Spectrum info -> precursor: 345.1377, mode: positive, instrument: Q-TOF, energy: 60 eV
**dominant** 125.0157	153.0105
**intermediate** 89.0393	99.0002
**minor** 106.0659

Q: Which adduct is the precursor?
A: [M+H]+
Q: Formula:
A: C19H21ClN2O2
Q: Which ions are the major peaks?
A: 153.0105 C8H6ClO+; 125.0157 C7H6Cl+; 106.0659 C7H8N+; 89.0393 C7H5+
Q: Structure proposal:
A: Cc1ccc(NC(=O)C(C)C)cc1NC(=O)c1cccc(C)c1Cl
